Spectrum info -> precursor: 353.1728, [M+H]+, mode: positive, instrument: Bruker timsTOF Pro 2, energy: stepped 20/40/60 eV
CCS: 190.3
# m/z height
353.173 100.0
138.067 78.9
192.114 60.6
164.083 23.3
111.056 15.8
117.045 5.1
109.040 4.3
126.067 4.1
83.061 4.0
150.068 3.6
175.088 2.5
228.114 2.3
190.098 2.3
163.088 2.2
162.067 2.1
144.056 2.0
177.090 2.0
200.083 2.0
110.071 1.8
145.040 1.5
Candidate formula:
C18H20N6O2
Resolved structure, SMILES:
Cc1nc(C(=O)NC2CCN(c3nccn(C)c3=O)CC2)ccc1C#N
